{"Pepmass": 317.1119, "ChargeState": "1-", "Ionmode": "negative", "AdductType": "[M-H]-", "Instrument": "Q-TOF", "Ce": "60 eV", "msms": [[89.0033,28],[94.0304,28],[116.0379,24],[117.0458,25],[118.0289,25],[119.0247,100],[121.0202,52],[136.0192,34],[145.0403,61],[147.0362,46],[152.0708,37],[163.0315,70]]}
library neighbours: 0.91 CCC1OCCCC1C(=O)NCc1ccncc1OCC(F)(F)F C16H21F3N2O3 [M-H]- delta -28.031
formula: C14H17F3N2O3
smiles: O=C(NCc1ccncc1OCC(F)(F)F)C1CCCOC1
name: N-{[3-(2,2,2-trifluoroethoxy)pyridin-4-yl]methyl}oxane-3-carboxamide
